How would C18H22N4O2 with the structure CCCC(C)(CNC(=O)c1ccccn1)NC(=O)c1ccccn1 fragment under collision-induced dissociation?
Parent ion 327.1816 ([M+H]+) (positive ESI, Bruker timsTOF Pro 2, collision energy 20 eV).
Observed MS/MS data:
BEGIN PEAKS
    83.0861 0.04 (C6H11+)
    106.0296 0.07 (C6H4NO+)
    123.0561 0.82 (C6H7N2O+)
    135.0564 0.03 (C7H7N2O+)
    187.1240 0.04 (C12H15N2+)
    205.1350 1.00 (C12H17N2O+)
    309.1722 0.06 (C18H21N4O+)
    327.1827 0.18 (C18H23N4O2+)
END PEAKS
CCS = 180.8
